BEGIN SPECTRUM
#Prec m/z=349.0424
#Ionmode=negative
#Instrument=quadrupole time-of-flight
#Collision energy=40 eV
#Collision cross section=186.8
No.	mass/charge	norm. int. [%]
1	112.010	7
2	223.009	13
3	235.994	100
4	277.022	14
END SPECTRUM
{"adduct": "[M-H]-", "neutral_mass": "350.0492", "candidate_formulas": "C16H15ClN2O3S (+1.4 ppm), C15H15N2O4PS (+1.9 ppm), C8H20Cl2N6OS2 (-5.8 ppm), C15H12F2N4S2 (+7.2 ppm); 134 CHNOPSFCl formulas within 10 ppm", "formula": "C16H15ClN2O3S", "fragments": "277.022 C13H10ClN2OS-; 112.010 C4H4N2S-", "smiles": "O=C(O)c1csc(CNC(=O)C2(c3cccc(Cl)c3)CCC2)n1", "name": "2-({[1-(3-chlorophenyl)cyclobutyl]formamido}methyl)-1,3-thiazole-4-carboxylic acid"}
